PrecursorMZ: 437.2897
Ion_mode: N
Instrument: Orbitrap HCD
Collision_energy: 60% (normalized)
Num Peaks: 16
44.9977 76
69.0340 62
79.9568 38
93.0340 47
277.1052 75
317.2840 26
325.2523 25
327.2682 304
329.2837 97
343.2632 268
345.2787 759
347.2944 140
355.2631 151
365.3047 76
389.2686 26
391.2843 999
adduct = [M+HCOO]-
formula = C24H40O4
smiles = C12CCC3CC(O)CCC3(C)C1CC(O)C1(C)C(C(C)CCC(=O)O)CCC21
name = Deoxycholic acid
